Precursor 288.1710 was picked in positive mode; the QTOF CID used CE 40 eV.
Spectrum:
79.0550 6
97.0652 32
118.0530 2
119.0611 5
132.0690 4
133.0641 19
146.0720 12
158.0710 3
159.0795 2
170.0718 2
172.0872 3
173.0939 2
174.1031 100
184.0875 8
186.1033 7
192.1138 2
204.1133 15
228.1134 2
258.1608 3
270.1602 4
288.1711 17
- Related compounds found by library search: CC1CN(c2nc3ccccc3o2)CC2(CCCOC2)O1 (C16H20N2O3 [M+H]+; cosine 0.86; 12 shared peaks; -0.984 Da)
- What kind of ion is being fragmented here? [M+H]+
- Formula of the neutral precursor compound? C16H21N3O2
- Assigned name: 4-(1H-1,3-benzodiazol-2-yl)-2-methyl-1,8-dioxa-4-azaspiro[5.5]undecane
- Structure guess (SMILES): CC1CN(c2nc3ccccc3[nH]2)CC2(CCCOC2)O1
